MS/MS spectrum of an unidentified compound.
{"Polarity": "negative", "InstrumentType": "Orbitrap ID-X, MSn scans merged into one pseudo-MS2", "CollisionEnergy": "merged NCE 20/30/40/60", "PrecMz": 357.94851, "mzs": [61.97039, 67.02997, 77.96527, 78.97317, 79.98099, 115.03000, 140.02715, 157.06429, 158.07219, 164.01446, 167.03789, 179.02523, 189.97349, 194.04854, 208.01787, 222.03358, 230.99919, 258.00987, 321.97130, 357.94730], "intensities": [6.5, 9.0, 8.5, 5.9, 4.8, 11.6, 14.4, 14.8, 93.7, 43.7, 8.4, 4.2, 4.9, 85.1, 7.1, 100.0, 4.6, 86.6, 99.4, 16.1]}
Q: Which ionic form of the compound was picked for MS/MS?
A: [M-H]-
Q: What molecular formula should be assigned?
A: C9H11Cl2N3O4S2
Q: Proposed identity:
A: methyclothiazide
Q: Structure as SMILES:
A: O=S1(=O)c2cc(S(N)(=O)=O)c(Cl)cc2NC(CCl)N1C
